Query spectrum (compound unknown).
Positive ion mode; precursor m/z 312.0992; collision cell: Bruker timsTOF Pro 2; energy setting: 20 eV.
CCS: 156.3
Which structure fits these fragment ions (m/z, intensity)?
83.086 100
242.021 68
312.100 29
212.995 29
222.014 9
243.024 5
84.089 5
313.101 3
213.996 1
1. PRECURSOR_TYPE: [M+H]+
2. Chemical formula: C11H16F3N3O2S
3. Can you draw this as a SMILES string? Cn1cc(S(=O)(=O)N2CCCC2(C)C)c(C(F)(F)F)n1
4. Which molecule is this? 4-[(2,2-dimethylpyrrolidin-1-yl)sulfonyl]-1-methyl-3-(trifluoromethyl)-1H-pyrazole
